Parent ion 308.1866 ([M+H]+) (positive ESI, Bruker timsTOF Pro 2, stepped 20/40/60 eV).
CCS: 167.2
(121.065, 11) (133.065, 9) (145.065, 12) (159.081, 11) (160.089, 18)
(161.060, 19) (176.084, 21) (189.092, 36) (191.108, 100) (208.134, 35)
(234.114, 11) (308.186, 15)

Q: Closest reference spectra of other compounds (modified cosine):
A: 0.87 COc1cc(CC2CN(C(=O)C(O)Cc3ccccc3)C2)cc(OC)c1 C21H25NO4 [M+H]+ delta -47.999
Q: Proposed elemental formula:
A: C17H25NO4
Q: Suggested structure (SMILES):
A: c1(OC)cc(CC2CN(C(=O)C(O)C(C)C)C2)cc(OC)c1
